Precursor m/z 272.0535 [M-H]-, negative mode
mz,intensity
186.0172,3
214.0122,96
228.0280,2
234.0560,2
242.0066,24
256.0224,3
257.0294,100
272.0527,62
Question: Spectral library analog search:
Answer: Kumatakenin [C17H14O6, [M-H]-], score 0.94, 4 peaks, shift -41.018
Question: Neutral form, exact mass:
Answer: 273.0613
Question: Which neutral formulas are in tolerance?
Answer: C8H9F2N7S (-0.2 ppm), C12H10F3NO3 (-1.8 ppm), C9H17ClFNO3S (+2.2 ppm); 17 CHNOPSFCl formulas within 5 ppm
Question: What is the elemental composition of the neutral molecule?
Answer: C12H10F3NO3
Question: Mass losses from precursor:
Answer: CH3 (a methyl radical) to 257.0294
Question: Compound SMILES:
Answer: COc1cc2[nH]c(=O)cc(C(F)(F)F)c2cc1OC
Question: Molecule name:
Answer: 6,7-Dimethoxy-4-(trifluoromethyl)quinolin-2(1H)-one
Question: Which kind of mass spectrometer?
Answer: Orbitrap ID-X
Question: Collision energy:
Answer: merged NCE 20/30/60
